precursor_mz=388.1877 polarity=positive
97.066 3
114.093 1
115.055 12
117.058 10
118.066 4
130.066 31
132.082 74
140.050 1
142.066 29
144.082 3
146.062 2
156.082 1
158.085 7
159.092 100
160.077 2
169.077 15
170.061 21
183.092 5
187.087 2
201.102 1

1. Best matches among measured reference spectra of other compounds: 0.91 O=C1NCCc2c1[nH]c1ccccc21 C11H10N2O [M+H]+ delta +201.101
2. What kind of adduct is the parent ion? [M+H]+
3. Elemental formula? C20H25N3O5
4. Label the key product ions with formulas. 159.092 C10H11N2+, 132.082 C9H10N+, 130.066 C9H8N+
5. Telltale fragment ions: 159.092 = tryptophan immonium, 130.066 = indolylmethyl (quinolinium)
6. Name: 4-{[2-acetamido-3-(1H-indol-3-yl)propanamido]methyl}oxane-4-carboxylic acid
7. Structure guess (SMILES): CC(=O)NC(Cc1c[nH]c2ccccc12)C(=O)NCC1(C(=O)O)CCOCC1
8. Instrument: Bruker timsTOF Pro 2
9. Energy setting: 60 eV
10. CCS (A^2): 191.2
